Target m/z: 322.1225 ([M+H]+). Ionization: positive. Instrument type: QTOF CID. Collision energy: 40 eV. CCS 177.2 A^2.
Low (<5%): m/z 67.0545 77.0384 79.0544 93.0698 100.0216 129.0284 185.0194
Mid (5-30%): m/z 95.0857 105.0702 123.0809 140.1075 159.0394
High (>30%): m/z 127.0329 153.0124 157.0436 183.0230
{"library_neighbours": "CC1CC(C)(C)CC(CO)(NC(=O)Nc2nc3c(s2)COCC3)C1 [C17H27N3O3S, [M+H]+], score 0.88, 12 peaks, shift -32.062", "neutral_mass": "321.1147", "formula": "C15H19N3O3S", "fragments": "157.0436 C6H9N2OS+, 153.0124 C6H5N2OS+, 140.1075 C8H14NO+, 127.0329 C5H7N2S+, 123.0809 C8H11O+, 105.0702 C8H9+, 95.0857 C7H11+, 79.0544 C6H7+", "smiles": "C1(CNC(=O)Nc2nc3c(s2)COCC3)CC2OC1C1CC21"}
